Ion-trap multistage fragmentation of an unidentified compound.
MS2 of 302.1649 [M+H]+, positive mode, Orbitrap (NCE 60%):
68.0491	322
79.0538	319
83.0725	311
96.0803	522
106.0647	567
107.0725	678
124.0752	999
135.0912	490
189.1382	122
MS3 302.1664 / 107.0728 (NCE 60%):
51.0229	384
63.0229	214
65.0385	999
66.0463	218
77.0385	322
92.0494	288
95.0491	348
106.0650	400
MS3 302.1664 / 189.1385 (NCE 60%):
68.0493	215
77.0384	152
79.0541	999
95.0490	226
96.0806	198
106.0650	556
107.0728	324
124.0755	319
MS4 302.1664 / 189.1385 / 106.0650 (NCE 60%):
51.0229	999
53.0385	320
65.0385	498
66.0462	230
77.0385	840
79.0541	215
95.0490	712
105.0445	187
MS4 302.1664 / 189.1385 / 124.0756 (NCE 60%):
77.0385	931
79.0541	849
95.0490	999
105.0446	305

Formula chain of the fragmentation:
C17H21FN3O+, minus C10H12FN2O gives C7H9N+
C17H21FN3O+, minus C5H4FNO gives C12H17N2+, minus C5H9N gives C7H8N+
{"formula": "C17H20FN3O", "name": "2-[(3-{[(5-fluoropyridin-2-yl)oxy]methyl}pyrrolidin-1-yl)methyl]-6-methylpyridine", "smiles": "c1cc(F)cnc1OCC1CCN(Cc2cccc(C)n2)C1"}
